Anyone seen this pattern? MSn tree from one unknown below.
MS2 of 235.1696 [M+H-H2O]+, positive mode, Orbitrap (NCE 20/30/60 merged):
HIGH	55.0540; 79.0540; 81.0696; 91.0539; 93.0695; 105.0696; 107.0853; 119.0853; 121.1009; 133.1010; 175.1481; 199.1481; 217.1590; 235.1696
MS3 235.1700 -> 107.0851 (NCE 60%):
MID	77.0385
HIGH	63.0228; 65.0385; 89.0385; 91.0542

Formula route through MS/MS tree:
C15H23O2+ -(C7H12O2)-> C8H11+
Question: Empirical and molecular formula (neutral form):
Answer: C15H24O3
Question: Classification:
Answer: Fatty acids and conjugates
Question: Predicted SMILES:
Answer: C=C(C=CC(CCC(=O)O)C(C)C)CCC(C)=O
